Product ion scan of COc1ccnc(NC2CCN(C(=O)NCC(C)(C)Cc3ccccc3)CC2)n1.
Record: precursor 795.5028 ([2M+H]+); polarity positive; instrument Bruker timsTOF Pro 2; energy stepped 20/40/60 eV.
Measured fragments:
mz_array <- c(84.0815, 209.1400, 235.1203, 398.2562)
intensity_array <- c(3, 5, 17, 100)
ann <- c("C5H10N+", "C10H17N4O+", "C11H15N4O2+", "C22H32N5O2+")
CCS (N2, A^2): 285.7
